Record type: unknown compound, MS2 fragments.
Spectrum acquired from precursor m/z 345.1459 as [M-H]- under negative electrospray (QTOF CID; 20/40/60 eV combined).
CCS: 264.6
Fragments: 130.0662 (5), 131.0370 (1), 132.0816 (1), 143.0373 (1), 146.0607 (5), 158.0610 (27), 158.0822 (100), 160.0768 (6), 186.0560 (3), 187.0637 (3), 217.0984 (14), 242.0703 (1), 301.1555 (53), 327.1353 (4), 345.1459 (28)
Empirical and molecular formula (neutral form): C18H22N2O5
Annotated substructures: carboxylic acid, amide, lactam, benzene ring
Structure, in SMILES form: CN1C(=O)CC(C(=O)N(CC(=O)O)C2CCOCC2)c2ccccc21
Name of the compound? 2-[1-(1-methyl-2-oxo-1,2,3,4-tetrahydroquinolin-4-yl)-N-(oxan-4-yl)formamido]acetic acid
